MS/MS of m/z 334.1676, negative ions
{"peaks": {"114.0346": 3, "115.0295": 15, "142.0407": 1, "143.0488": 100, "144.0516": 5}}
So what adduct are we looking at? [M-H]-. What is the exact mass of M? 335.1746. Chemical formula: C19H21N5O. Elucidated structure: CN(C)CC(NC(=O)c1ccc(-c2ncn[nH]2)cc1)c1ccccc1. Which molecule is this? N-[2-(dimethylamino)-1-phenylethyl]-4-(1H-1,2,4-triazol-5-yl)benzamide. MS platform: Bruker timsTOF Pro 2. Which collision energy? 60 eV. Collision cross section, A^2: 196.9.
